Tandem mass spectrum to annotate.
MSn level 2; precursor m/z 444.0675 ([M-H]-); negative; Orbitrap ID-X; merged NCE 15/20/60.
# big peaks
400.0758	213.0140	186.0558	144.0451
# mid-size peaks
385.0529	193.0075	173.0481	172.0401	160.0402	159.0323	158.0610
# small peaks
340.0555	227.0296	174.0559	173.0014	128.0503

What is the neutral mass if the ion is [M-H]-? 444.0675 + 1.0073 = 445.0748 Da.
Note: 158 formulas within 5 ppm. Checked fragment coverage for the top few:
C20H13F6NO4 -0.2 ppm, 100%
C11H18F2N7O6PS +0.6 ppm, 100%
C14H15F4N3O9 +0.8 ppm, 99%
C14H15ClF2N9O2P +1.1 ppm, 100%
Tie-break: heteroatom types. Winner C20H13F6NO4 (-0.2 ppm, RDBE 12); runner-up C11H18F2N7O6PS needs more element kinds.
Annotated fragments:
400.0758 C19H12F6NO2-, loss of carbon dioxide (CO2)
213.0140 C8H3F6-, loss of C12H9NO4
186.0558 C11H8NO2-, loss of C9H4F6O2
173.0481 C10H7NO2-, loss of C10H5F6O2
172.0401 C10H6NO2-, loss of C10H6F6O2
158.0610 C10H8NO-, loss of C10H4F6O3
144.0451 C9H6NO-, loss of C11H6F6O3
Substructure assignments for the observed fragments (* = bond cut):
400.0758 *C(C#N)=Cc1ccc(OCc2ccc(C(F)(F)F)cc2C(F)(F)F)c(OC)c1
213.0140 *c1ccc(C(F)(F)F)cc1C(F)(F)F
173.0481 *Oc1ccc(C=C(*)C#N)cc1OC
158.0610 *C(C#N)=Cc1ccc(*)c(OC)c1
The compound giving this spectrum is PROTAC ERRalpha ligand 2, C20H13F6NO4, SMILES COc1cc(C=C(C#N)C(=O)O)ccc1OCc1ccc(C(F)(F)F)cc1C(F)(F)F.
